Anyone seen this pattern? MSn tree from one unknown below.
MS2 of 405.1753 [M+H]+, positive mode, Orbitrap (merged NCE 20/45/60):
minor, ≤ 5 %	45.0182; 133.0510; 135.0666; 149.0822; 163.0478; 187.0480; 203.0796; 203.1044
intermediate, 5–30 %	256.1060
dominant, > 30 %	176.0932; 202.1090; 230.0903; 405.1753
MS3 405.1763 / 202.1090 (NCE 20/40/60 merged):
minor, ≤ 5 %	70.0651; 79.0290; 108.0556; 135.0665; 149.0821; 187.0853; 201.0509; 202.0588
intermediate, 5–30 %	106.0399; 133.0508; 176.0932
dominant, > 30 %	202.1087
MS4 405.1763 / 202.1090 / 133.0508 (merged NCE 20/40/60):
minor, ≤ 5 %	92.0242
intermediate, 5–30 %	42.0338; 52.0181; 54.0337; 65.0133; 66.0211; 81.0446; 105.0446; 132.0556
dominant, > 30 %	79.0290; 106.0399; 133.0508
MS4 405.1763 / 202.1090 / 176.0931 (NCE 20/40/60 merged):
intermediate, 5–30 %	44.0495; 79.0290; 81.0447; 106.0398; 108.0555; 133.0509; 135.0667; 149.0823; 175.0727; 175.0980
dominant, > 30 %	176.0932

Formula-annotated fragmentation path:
C18H20F3N8+, minus C8H8F3N3 gives C10H12N5+, minus C4H7N gives C6H5N4+
C18H20F3N8+, minus C8H8F3N3 gives C10H12N5+, minus C2H2 gives C8H10N5+
Molecular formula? C18H19F3N8
Q: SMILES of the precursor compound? Cn1cnc2c(N3CCN(c4cc(C(F)(F)F)nc(C5CC5)n4)CC3)ncnc21
Best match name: 6-{4-[2-cyclopropyl-6-(trifluoromethyl)pyrimidin-4-yl]piperazin-1-yl}-9-methyl-9H-purine
